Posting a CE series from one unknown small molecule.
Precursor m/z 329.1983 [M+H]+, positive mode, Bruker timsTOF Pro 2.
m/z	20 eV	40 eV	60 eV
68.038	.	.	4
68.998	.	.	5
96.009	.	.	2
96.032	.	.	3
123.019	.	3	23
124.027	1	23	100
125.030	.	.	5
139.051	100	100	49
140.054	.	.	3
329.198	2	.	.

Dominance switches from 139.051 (C6H7N2O2+) to 124.027 (C5H4N2O2+) across the collision energy range.
Formula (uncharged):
C18H24N4O2
Q: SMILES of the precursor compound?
c1ccc(N2CCN(C(=O)c3cnn(C)c3OC)C(CC)C2)cc1
